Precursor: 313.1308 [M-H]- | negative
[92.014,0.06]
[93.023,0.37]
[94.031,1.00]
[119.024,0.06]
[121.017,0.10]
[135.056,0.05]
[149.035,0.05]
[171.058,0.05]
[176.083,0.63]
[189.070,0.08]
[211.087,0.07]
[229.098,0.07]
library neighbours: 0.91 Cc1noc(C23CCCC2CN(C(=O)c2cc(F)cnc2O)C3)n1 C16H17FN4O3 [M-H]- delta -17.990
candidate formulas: C16H18N4O3 (+0.6 ppm), C12H23FO8 (+1.2 ppm), C10H19N8O2P (+3.9 ppm), C14H23N2O4P (-4.7 ppm), C9H23FN6OS2 (+7.0 ppm); 41 CHNOPSFCl formulas within 10 ppm
formula: C16H18N4O3
fragments: 229.098 C13H13N2O2-, 176.083 C9H10N3O-, 94.031 C5H4NO-
rdbe: 10
groups: amide; pyridine; pyrrolidine
smiles: Cc1noc(C23CCCC2CN(C(=O)c2cccnc2O)C3)n1
instrument: Bruker timsTOF Pro 2
collision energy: 60 eV
ccs: 177.1
